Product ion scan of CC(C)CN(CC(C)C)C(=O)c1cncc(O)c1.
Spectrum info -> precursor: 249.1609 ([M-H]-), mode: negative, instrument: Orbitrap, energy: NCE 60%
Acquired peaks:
93.0219 (220, C5H3NO-), 94.0297 (350, C5H4NO-), 106.0298 (47, C6H4NO-), 107.0377 (39, C6H5NO-), 109.0169 (43), 124.0404 (40, C6H6NO2-), 147.0200 (132), 148.0279 (75, C7H4N2O2-), 149.0357 (113, C7H5N2O2-), 161.0358 (48), 162.0435 (53, C8H6N2O2-), 205.0984 (999, C11H13N2O2-)
